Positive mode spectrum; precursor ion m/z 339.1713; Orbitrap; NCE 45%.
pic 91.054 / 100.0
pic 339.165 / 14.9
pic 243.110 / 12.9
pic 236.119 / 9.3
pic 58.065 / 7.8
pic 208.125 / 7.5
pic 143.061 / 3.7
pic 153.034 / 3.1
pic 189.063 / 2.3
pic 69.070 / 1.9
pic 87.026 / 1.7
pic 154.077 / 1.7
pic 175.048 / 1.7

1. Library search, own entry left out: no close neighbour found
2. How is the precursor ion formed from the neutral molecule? [M+H]+
3. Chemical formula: C20H22N2O3
4. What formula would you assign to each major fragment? 58.065 C3H8N+
5. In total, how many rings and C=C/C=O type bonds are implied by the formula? 11
6. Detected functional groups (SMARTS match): imide; tertiary amine; benzene ring
7. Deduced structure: CCOc1ccc(N2C(=O)CC(N(C)Cc3ccccc3)C2=O)cc1
